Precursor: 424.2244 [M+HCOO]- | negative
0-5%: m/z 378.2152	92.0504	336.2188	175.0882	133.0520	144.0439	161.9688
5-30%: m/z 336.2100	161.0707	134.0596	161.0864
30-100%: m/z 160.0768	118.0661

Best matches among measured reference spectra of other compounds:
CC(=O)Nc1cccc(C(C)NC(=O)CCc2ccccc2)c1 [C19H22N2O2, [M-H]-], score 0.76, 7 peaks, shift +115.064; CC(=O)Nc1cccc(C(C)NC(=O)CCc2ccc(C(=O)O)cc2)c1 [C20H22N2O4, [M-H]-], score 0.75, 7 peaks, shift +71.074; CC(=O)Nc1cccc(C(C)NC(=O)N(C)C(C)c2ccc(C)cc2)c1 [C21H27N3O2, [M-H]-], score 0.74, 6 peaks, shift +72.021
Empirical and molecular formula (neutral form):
C23H29N3O2
Going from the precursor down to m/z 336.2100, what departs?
C3H4O3
Give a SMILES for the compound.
CC(=O)Nc1cccc(C(C)NC(=O)C2CCN(Cc3ccccc3)CC2)c1
Instrument:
Bruker timsTOF Pro 2
CE:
60 eV
Collision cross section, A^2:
214.7
